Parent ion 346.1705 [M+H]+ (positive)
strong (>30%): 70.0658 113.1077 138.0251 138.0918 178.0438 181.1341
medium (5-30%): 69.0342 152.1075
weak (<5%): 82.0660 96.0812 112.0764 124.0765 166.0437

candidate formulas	C12H27NO10 (-0.8 ppm), C12H18F3N9 (-1.5 ppm), C17H23N5OS (+2.6 ppm), C15H25FN3O3P (+4.3 ppm), C9H22ClF2N9O (+8.2 ppm); 46 CHNOPSFCl formulas within 10 ppm
formula	C17H23N5OS
smiles	Cn1cc(-c2csc(CN3CCC(NC(=O)C4CC4)CC3)n2)cn1
name	N-(1-{[4-(1-methyl-1H-pyrazol-4-yl)-1,3-thiazol-2-yl]methyl}piperidin-4-yl)cyclopropanecarboxamide
instrument	Bruker timsTOF Pro 2
collision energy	40 eV
ccs	185.6
